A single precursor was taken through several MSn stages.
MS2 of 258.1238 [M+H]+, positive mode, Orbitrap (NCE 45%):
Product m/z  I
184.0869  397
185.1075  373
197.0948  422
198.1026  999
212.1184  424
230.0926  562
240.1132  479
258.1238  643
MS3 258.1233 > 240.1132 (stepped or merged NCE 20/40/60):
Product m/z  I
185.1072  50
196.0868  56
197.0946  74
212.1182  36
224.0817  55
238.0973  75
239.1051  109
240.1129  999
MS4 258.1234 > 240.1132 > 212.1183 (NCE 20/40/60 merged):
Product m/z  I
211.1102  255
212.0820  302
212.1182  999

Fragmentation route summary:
C14H16N3O2+ -(H2O)-> C14H14N3O+ -(CO)-> C13H14N3+
Question: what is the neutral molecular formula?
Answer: C14H15N3O2
Question: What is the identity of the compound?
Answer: 3,6-Dicyclopropyl-1-methyl-1H-pyrazolo[3,4-b]pyridine-4-carboxylic acid
Question: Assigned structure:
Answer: Cn1nc(C2CC2)c2c(C(=O)O)cc(C3CC3)nc21
